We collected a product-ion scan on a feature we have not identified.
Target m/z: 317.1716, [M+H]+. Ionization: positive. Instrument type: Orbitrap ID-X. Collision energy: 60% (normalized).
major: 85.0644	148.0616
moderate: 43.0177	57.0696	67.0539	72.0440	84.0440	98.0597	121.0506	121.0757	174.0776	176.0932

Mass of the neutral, [M+H]+ basis: 317.1716 - 1.0073 = 316.1643 Da
Even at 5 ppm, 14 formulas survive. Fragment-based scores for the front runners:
C15H28N2OS2 +0.1 ppm, 43%
C15H20N6O2 -1.4 ppm, 92%
C10H20F4N6O +2.7 ppm, 40%
C14H24N2O6 +2.8 ppm, 43%
With C15H20N6O2, the peak at m/z 148.0616 becomes C6H6N5+; with C14H24N2O6 it stays unassigned.
Top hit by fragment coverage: C15H20N6O2 [-1.4 ppm, RDBE 9]
Product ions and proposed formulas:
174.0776 C8H8N5+, loss of C7H13NO2
148.0616 C6H6N5+, loss of C9H15NO2
121.0506 C5H5N4+, loss of C10H16N2O2
85.0644 C5H9O+, loss of C10H12N6O
72.0440 C3H6NO+, loss of C12H15N5O
67.0539 C5H7+, loss of C10H14N6O2
57.0696 C4H9+, loss of C11H12N6O2; butyl cation
Interpreted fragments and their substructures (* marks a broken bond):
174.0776 *C1CN(c2ccc3nncn3n2)C1
121.0506 *c1ccc2nncn2n1
85.0644 *C1CCCCO1
57.0696 *CCCC*
We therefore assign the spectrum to CN(C(=O)C1CCCCO1)C1CN(c2ccc3nncn3n2)C1, a compound of formula C15H20N6O2.
